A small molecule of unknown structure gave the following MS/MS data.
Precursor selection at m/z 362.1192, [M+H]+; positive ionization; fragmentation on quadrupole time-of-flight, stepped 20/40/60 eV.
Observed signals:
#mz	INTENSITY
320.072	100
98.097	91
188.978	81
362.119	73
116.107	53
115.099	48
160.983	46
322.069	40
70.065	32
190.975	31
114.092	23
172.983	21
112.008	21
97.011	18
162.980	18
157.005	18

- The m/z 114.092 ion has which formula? C6H12NO+
- Determine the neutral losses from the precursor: C3H6 (propene) to 320.072
- Which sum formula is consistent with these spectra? C16H24ClNO4S
- Substructures: sulfonamide, benzene ring, morpholine, aryl chloride
- Structure, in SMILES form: c1(Cl)cc(S(=O)(=O)N2CC(C)OC(C)C2)c(OCCC)cc1C
